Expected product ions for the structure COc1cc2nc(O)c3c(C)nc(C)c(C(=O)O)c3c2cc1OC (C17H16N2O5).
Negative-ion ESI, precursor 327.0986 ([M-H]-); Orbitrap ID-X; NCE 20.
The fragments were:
223.0860,1000
225.1017,70
251.0811,28
253.0965,262
283.1068,138
